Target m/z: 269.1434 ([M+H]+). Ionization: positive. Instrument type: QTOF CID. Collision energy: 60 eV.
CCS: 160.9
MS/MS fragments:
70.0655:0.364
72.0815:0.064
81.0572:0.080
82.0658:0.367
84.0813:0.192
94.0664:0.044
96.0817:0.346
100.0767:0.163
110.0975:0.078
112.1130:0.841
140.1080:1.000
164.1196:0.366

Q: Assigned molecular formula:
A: C12H20N4OS
Q: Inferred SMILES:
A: CCc1nsc(NCC(C)N2CCCCC2=O)n1
